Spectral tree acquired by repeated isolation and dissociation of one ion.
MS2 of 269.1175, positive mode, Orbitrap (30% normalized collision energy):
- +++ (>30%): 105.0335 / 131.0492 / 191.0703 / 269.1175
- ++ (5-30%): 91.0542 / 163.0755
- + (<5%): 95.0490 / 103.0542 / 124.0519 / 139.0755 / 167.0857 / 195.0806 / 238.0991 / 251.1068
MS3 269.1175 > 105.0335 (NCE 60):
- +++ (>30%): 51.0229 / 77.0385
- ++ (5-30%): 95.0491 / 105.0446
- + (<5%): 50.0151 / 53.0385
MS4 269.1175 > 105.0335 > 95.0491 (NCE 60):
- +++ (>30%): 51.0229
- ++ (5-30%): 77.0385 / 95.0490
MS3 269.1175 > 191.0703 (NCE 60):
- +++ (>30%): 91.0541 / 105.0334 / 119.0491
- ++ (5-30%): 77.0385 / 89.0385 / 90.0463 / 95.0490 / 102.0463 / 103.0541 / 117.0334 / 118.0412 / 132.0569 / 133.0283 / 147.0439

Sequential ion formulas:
C17H17O3+ -(C10H12O2)-> C7H5O+
C17H17O3+ -(C6H6)-> C11H11O3+
adduct: [M+H]+
formula: C17H16O3
name: 3,4-Dimethoxychalcone
smiles: c1ccc(C(=O)C=Cc2ccc(OC)c(OC)c2)cc1
